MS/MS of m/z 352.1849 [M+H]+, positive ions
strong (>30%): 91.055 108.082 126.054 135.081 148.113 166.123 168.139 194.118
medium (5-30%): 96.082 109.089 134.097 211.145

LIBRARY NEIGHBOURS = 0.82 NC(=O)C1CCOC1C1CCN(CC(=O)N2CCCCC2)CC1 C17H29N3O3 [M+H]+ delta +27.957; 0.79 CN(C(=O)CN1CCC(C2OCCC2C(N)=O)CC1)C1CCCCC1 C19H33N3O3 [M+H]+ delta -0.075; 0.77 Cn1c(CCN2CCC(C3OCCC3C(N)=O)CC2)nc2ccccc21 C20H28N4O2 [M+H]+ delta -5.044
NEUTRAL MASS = 351.1770
CANDIDATE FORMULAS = C10H22FN9O4 (-0.7 ppm), C15H24F3N3O3 (+1.8 ppm), C9H25F3N7O2P (+4.8 ppm), C18H23F2N3O2 (+5.1 ppm); 43 CHNOPSFCl formulas within 10 ppm
FORMULA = C15H24F3N3O3
PRECURSOR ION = C15H25F3N3O3+
FRAGMENTS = 168.139 C10H18NO+; 126.054 C4H7F3N+; 96.082 C6H10N+
SMILES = FC(F)(F)CN(C)C(=O)CN1CCC(C2OCCC2C(N)=O)CC1
INSTRUMENT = Bruker timsTOF Pro 2
COLLISION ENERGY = 60 eV
CCS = 181.2
